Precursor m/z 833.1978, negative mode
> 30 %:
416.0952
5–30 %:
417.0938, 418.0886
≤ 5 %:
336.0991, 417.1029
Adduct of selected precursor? [2M-H]-
Which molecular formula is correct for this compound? C16H23N3O6S2
Instrument: Bruker timsTOF Pro 2
Energy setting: 20 eV
CCS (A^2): 274.2
